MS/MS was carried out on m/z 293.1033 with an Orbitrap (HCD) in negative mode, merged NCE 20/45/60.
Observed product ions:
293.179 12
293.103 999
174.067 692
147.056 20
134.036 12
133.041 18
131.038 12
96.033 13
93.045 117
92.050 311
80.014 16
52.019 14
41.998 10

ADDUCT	[M-H]-
FORMULA	C16H14N4O2
SMILES	Cc1[nH]n(-c2ccccn2)c(=O)c1C(=O)Nc1ccccc1
NAME	DMT1 blocker 1
